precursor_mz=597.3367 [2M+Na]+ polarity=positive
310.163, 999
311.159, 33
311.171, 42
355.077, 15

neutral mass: 287.1733
formula: C14H25NO5
instrument: Bruker timsTOF Pro 2
collision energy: 20 eV
ccs: 234.9
